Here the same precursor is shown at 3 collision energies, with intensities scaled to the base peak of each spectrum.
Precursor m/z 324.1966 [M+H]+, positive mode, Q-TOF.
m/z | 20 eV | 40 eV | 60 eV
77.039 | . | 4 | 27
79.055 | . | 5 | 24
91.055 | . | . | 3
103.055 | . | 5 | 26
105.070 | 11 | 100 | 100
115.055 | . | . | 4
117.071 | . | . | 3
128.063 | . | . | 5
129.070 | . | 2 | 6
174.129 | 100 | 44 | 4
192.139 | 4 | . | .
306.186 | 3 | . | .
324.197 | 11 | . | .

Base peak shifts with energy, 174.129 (C12H16N+) first, then 105.070 (C8H9+) at the top of the ramp.
Exercise: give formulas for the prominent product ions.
174.129 C12H16N+, 105.070 C8H9+, 103.055 C8H7+, 79.055 C6H7+, 77.039 C6H5+
What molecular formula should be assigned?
C21H25NO2
Structure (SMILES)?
CC(C(=O)N1CCC(c2ccccc2CO)CC1)c1ccccc1
